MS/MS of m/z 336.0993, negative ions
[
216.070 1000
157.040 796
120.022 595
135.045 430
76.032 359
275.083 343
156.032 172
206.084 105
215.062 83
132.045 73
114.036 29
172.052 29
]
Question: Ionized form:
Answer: [M-H]-
Question: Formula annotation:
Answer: C18H15N3O4
Question: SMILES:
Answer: COC(=O)c1ccc(C(=O)Nc2ccc(-c3nnco3)cc2C)cc1
Question: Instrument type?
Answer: Bruker timsTOF Pro 2
Question: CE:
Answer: 60 eV
Question: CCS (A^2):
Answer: 184.1
